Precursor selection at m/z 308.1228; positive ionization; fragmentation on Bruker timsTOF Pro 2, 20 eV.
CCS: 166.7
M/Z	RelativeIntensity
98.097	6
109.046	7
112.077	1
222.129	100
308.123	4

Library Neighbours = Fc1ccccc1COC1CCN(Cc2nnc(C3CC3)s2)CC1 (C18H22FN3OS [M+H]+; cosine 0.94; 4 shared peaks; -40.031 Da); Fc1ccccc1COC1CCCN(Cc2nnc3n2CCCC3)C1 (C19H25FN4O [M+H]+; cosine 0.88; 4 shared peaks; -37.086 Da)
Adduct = [M+H]+
Neutral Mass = 307.1155
Candidate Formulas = C15H18FN3OS (+0.2 ppm), C10H21F3NO4P (-1.6 ppm), C14H17N3O5 (-4.2 ppm); 37 CHNOPSFCl formulas within 10 ppm
Formula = C15H18FN3OS
Precursor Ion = C15H19FN3OS+
Fragments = 222.129 C13H17FNO+, 109.046 C7H6F+, 98.097 C6H12N+
Rdbe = 8
Smiles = Fc1ccccc1COC1CCN(Cc2nncs2)CC1
Name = 4-[(2-fluorophenyl)methoxy]-1-[(1,3,4-thiadiazol-2-yl)methyl]piperidine
